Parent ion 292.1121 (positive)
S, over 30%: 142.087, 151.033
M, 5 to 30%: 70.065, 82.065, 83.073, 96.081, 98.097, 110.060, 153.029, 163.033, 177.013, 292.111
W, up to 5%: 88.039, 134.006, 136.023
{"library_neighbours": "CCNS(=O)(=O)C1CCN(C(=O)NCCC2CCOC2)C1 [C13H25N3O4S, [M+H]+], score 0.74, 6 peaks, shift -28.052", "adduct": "[M+H]+", "neutral_mass": "291.1041", "candidate_formulas": "C14H17N3O2S (+2.3 ppm), C9H18ClN7S (+5.3 ppm), C16H18ClNO2 (+7.6 ppm); 35 CHNOPSFCl formulas within 10 ppm", "formula": "C14H17N3O2S", "smiles": "c12sccc1nccc2NC1CCN(C(=O)OC)CC1", "instrument": "Bruker timsTOF Pro 2", "collision_energy": "40 eV", "ccs": "169.8"}
